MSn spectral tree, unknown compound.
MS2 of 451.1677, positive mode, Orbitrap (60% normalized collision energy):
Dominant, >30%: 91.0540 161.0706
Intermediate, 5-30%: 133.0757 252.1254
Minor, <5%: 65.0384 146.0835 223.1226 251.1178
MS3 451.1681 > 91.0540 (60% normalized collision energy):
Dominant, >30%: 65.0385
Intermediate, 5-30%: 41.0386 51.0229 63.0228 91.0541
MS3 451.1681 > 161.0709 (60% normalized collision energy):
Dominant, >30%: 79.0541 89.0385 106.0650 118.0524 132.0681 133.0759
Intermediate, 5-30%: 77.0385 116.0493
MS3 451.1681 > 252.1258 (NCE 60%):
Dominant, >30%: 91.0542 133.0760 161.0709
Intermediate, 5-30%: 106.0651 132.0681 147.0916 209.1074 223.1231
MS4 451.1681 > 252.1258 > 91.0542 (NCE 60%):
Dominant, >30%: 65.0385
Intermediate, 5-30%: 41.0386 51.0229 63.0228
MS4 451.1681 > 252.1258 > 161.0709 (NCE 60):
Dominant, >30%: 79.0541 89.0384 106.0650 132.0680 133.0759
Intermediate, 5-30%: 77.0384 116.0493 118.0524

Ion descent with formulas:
C25H27N2O4S+ -(C18H20N2O4S)-> C7H7+
C25H27N2O4S+ -(C16H18O3S)-> C9H9N2O+
{"adduct": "[M+H]+", "formula": "C25H26N2O4S", "smiles": "CCOc1ccc(C)cc1S(=O)(=O)Nc1ccc2c(c1)CCC(=O)N2Cc1ccccc1"}
